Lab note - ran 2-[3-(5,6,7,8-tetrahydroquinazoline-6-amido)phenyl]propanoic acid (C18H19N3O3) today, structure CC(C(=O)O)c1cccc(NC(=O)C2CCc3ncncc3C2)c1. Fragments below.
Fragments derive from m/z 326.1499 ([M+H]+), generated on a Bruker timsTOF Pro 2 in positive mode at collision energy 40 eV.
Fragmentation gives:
Peak: 79.0547, Intensity: 23 <C6H7+> / Peak: 106.0654, Intensity: 48 <C7H8N+> / Peak: 120.0812, Intensity: 23 <C8H10N+> / Peak: 131.0607, Intensity: 96 <C8H7N2+> / Peak: 133.0764, Intensity: 999 <C8H9N2+> / Peak: 161.0714, Intensity: 86 <C9H9N2O+> / Peak: 280.1449, Intensity: 103 <C17H18N3O+>.
